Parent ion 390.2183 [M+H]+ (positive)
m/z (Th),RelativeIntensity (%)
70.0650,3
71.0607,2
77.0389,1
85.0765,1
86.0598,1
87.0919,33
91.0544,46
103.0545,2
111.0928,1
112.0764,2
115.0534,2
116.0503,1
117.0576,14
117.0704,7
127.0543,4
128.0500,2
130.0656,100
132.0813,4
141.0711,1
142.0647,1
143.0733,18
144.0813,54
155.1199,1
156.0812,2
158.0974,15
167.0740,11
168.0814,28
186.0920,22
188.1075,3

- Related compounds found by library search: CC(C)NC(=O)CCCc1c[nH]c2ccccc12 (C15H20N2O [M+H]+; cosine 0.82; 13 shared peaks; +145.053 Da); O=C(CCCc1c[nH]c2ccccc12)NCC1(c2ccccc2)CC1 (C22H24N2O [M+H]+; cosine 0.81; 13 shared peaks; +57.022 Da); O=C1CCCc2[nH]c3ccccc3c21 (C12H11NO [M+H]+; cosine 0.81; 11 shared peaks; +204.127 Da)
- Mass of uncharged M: 389.2103
- From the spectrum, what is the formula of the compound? C24H27N3O2
- Interpreted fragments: 186.0920 C12H12NO+, 168.0814 C12H10N+, 158.0974 C11H12N+, 144.0813 C10H10N+, 143.0733 C10H9N+, 130.0656 C9H8N+, 91.0544 C7H7+, 87.0919 C4H11N2+
- Are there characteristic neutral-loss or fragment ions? 130.0656 = indolylmethyl (quinolinium); 91.0544 = benzyl/tropylium
- Can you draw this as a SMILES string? c1cccc2c(CCCC(=O)N3CCN(C(=O)Cc4ccccc4)CC3)c[nH]c12
- MS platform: Bruker timsTOF Pro 2
- Energy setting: 60 eV
- Collision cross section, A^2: 190.7
